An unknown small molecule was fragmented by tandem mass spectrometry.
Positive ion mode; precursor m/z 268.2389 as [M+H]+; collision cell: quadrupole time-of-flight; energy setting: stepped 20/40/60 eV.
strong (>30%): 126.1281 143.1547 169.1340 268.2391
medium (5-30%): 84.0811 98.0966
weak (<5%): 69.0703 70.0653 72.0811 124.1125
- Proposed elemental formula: C15H29N3O
- Groups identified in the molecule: tertiary amine; urea; piperidine
- Putative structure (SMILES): C=CCC(CC)NC(=O)NC1CCN(CCC)CC1
